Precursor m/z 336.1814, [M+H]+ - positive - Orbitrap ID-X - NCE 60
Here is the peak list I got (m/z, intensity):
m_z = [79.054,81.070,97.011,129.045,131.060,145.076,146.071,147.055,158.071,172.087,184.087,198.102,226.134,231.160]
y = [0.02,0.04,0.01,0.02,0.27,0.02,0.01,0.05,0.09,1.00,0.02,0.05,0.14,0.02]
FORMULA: C19H21N5O
SMILES: Cc1cnc(OCC2CCCN(c3cnc4ccccc4n3)C2)nc1
